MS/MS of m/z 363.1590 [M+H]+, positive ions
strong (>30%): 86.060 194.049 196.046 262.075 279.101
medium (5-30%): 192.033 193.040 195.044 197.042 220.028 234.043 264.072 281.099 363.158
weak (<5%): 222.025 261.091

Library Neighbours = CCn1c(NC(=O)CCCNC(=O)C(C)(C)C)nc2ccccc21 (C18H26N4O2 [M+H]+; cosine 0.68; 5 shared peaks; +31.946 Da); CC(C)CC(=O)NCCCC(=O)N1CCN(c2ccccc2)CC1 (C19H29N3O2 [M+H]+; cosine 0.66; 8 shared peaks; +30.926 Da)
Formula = C18H23ClN4O2
Smiles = CC(C)(C)C(=O)NCCCC(=O)Nc1ccc(-n2ccnc2)c(Cl)c1
Instrument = Bruker timsTOF Pro 2
Collision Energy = 40 eV
Ccs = 198.9
